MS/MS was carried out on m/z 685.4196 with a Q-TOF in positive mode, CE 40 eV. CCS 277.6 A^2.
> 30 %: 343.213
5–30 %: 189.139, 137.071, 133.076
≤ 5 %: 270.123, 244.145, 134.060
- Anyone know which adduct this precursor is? [2M+H]+
- Based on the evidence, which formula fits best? C19H26N4O2
- Main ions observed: 343.213 C19H27N4O2+; 189.139 C12H17N2+; 137.071 C7H9N2O+
- SMILES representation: CCC(C)NC(=O)c1ccc(NC(=O)c2ccn(C(C)C)n2)c(C)c1
